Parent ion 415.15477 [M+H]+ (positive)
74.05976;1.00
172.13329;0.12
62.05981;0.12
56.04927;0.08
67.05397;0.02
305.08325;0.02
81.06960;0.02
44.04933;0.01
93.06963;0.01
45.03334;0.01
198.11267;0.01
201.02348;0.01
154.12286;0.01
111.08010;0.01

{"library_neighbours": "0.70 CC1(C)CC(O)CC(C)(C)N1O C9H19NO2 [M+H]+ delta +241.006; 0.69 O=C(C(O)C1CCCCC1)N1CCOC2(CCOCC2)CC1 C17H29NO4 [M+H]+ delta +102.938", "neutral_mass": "414.1477", "candidate_formulas": "C20H28Cl2N2O3 (-0.5 ppm), C12H27F4N4O3PS (-0.6 ppm), C16H29ClFN2O5P (-2.8 ppm), C18H33Cl2O4P (-4.5 ppm); 86 CHNOPSFCl formulas within 5 ppm", "formula": "C20H28Cl2N2O3", "smiles": "O1CCN(C(=O)NCC(C)(C)c2ccc(Cl)c(Cl)c2)CCC12CCOCC2", "instrument": "Orbitrap ID-X", "collision_energy": "30% (normalized)"}
